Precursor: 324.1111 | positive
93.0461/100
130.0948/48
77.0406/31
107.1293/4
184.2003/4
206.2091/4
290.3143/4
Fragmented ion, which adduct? [M+NH4]+. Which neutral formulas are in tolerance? C9H18F3N2O2PS (-1.9 ppm), C11H19ClF3O2P (+3.1 ppm), C13H14N4O3S (-4.5 ppm), C21H10N2O (-6.7 ppm), C10H21ClFO5P (-8.6 ppm); 68 CHNOPSFCl formulas within 10 ppm. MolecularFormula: C13H14N4O3S. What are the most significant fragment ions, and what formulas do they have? 93.0461 C5H5N2+. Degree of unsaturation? 9. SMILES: Cc1cnc(C(=O)Nc2ccc(CS(N)(=O)=O)cc2)cn1. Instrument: Bruker timsTOF Pro 2. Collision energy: 60 eV. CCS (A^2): 175.6.
